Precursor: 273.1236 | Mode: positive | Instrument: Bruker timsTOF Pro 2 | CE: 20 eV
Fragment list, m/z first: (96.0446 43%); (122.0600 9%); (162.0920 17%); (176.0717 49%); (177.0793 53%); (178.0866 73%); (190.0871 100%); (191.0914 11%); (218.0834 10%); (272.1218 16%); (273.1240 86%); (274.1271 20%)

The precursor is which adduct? [M+H]+. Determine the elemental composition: C15H16N2O3. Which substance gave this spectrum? 2-[4-(2-oxopyrrolidin-1-yl)phenoxy]-N-(prop-2-yn-1-yl)acetamide. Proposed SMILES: c1(OCC(=O)NCC#C)ccc(N2CCCC2=O)cc1.
